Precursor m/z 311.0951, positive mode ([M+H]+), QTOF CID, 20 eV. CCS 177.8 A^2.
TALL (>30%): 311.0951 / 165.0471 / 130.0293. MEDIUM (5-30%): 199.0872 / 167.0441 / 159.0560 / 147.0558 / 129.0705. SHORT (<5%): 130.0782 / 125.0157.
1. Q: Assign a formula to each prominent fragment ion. 199.0872 C12H11N2O+; 165.0471 C10H10Cl+; 159.0560 C9H7N2O+; 147.0558 C8H7N2O+; 130.0293 C8H4NO+
2. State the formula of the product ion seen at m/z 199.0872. C12H11N2O+
3. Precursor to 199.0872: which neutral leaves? C6H5Cl
4. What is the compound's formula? C18H15ClN2O
5. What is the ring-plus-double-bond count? 12
6. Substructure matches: amide; nitrile; benzene ring; pyrrolidine; aryl chloride
7. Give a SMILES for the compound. N#Cc1cccc(C(=O)N2CCCC2c2ccc(Cl)cc2)c1
8. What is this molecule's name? 3-[2-(4-chlorophenyl)pyrrolidine-1-carbonyl]benzonitrile
